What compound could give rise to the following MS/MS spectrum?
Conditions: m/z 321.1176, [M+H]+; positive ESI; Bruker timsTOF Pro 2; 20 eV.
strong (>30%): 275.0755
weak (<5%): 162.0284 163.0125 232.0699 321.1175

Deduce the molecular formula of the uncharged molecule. C12H15F3N4O3
Top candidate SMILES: CCOC(=O)N1CCC(NC(=O)c2nc[nH]c2C(F)(F)F)C1
